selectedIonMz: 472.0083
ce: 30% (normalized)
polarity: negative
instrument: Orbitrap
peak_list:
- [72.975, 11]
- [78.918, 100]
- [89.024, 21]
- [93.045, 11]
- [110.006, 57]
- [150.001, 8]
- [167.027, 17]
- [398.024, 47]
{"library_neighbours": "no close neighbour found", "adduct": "[M-H]-", "neutral_mass": "473.0157", "formula": "C19H16BrN5O3S", "smiles": "Cn1ncc(Br)c1C(=O)Oc1cccc(C=NNC(=O)CSc2ccccn2)c1"}
